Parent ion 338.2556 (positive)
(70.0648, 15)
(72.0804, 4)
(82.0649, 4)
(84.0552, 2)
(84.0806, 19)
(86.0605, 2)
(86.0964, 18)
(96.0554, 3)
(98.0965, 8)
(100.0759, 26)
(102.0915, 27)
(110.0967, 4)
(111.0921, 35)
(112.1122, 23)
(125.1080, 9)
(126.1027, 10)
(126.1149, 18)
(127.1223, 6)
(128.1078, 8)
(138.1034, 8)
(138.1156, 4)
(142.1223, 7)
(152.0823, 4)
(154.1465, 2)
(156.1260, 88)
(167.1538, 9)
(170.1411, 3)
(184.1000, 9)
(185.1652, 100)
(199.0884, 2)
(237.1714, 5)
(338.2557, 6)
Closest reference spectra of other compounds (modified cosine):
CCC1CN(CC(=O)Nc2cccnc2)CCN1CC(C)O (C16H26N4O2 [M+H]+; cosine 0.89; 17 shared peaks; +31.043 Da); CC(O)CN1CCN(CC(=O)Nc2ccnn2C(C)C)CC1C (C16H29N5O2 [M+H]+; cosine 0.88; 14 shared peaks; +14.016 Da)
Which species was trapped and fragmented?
[M+H]+
neutral_monoisotopic_mass:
337.2478
Candidate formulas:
C17H31N5O2 (+1.6 ppm), C15H36N3O3P (-3.3 ppm), C14H35N5O2S (-8.4 ppm), C15H30F3N5 (+8.9 ppm), C17H36FNO2S (+9.6 ppm); 10 CHNOPSFCl formulas within 10 ppm
Predicted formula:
C17H31N5O2
Major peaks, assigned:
185.1652 C10H21N2O+; 111.0921 C6H11N2+; 102.0915 C5H12NO+
What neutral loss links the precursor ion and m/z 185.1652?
C7H11N3O
Elucidated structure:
CCCn1[nH]ccc1=NC(=O)CN1CCN(CC(C)O)C(CC)C1
Instrument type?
Bruker timsTOF Pro 2
Energy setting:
40 eV
Collision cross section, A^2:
187.9
